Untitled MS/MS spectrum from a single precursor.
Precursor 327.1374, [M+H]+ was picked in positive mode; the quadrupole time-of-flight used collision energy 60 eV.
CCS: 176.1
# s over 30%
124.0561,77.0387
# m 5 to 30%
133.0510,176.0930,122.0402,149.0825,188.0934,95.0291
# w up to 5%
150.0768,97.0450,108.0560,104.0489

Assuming [M+H]+, what neutral mass results? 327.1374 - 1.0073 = 326.1301 Da.
53 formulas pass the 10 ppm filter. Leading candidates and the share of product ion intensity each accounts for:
C15H22N2O4S +0.3 ppm, 100%
C13H16F2N6O2 -0.5 ppm, 100%
C16H15FN6O +3.0 ppm, 100%
Fragments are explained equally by C16H15FN6O and C15H22N2O4S; identified formula C16H15FN6O (+3.0 ppm, RDBE 12).
Annotated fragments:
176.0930 C8H10N5+, loss of C8H6FNO
133.0510 C6H5N4+, loss of C10H11FN2O
124.0561 C7H7FN+, loss of C9H9N5O
122.0402 C7H5FN+, loss of C9H11N5O
77.0387 C6H5+, loss of C10H11FN6O; phenyl
Identification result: 1-(2-fluorophenyl)-3-({1-methyl-1H-pyrazolo[3,4-d]pyrimidin-4-yl}amino)pyrrolidin-2-one (C16H15FN6O) with SMILES Cn1ncc2c(NC3CCN(c4ccccc4F)C3=O)ncnc21.
